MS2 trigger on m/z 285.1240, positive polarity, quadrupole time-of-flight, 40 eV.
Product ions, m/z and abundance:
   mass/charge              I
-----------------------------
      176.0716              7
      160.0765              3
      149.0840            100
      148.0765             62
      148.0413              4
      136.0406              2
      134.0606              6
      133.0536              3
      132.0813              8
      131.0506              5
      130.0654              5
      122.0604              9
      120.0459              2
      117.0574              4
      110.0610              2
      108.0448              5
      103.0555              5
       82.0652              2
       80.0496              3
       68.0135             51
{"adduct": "[M+H-NH3]+", "neutral_mass": "301.1426", "precursor_ion": "C16H17N2O3+", "fragments": "149.0840 C9H11NO+, 148.0765 C9H10NO+, 68.0135 C3H2NO+", "formula": "C16H19N3O3", "rdbe": "9", "groups": "amide; phenol; primary amine; benzene ring", "smiles": "CC(C)(N)c1cc(C(=O)N2CCCc3cccc(O)c32)on1"}
